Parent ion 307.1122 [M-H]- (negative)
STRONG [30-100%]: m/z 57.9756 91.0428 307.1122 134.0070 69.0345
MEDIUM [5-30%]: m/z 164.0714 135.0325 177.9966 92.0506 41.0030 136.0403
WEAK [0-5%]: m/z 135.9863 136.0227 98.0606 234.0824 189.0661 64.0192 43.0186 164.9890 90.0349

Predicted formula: C15H20N2O3S. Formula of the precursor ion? C15H19N2O3S-. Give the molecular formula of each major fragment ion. 134.0070 C7H4NS-; 91.0428 C6H5N-; 57.9756 CNS-. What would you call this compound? ethyl 4-[(4-hydroxypiperidine-1-carbothioyl)amino]benzoate. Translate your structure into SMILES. CCOC(=O)c1ccc(NC(=S)N2CCC(O)CC2)cc1. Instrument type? Orbitrap ID-X, MSn scans merged into one pseudo-MS2. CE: stepped or merged NCE 20/40/60.
